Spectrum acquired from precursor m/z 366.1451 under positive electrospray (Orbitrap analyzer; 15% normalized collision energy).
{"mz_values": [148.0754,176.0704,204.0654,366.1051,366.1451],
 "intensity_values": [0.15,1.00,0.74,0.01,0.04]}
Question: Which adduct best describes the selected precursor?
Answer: [M+H]+
Question: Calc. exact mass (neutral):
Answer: 365.1376
Question: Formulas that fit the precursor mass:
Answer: C11H21FN7O4P (+0.4 ppm), C20H19N3O4 (+0.7 ppm), C12H20F5N3O4 (+1.2 ppm), C10H20FN9O3S (-4.3 ppm); 44 CHNOPSFCl formulas within 5 ppm
Question: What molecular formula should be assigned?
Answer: C20H19N3O4
Question: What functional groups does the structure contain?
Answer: lactam; benzene ring
Question: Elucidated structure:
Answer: CCOc1ccccc1-c1noc(CN2C(=O)C(C)Oc3ccccc32)n1
Question: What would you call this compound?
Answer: 4-{[3-(2-ETHOXYPHENYL)-1,2,4-OXADIAZOL-5-YL]METHYL}-2-METHYL-3,4-DIHYDRO-2H-1,4-BENZOXAZIN-3-ONE
